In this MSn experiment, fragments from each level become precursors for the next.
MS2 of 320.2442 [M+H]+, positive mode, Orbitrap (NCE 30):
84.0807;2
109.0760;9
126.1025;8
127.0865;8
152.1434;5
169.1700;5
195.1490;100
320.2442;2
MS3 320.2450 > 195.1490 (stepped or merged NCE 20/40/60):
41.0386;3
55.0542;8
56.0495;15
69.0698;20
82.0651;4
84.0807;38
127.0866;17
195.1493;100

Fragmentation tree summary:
C17H30N5O+ -(C6H11N3)-> C11H19N2O+
Which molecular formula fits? C17H29N5O. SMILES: CCc1cc(CNC(=O)NC2CCN(C3CCCC3)CC2)[nH]n1.
